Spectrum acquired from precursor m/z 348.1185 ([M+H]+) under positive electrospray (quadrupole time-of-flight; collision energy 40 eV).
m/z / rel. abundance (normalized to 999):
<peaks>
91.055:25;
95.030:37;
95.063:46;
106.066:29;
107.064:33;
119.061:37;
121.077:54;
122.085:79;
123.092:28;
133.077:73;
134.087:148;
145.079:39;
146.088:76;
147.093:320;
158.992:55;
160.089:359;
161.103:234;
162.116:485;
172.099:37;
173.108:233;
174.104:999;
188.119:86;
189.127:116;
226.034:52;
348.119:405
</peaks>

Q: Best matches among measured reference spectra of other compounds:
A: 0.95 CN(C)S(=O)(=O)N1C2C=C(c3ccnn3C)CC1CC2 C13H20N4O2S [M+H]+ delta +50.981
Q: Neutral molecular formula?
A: C17H18FN3O2S
Q: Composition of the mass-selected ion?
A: C17H19FN3O2S+
Q: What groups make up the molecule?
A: sulfonamide, benzene ring, pyrrolidine, pyrazole, aryl fluoride
Q: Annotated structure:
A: Cn1nccc1C1=CC2CCC(C1)N2S(=O)(=O)c1cccc(F)c1
